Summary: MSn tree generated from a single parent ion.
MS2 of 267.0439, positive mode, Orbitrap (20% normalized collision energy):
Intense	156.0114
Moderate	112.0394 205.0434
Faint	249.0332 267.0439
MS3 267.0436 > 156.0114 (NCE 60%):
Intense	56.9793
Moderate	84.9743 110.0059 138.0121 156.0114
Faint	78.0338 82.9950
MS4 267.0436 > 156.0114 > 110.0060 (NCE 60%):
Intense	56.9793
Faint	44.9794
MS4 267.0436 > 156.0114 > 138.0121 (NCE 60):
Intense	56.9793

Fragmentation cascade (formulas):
C11H11N2O4S+ -(C5H5NO2)-> C6H6NO2S+ -(CH2O2)-> C5H4NS+
- Adduct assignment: [M+H]+
- Formula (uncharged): C11H10N2O4S
- Give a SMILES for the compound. O=C(O)c1csc(CCNC(=O)c2ccco2)n1
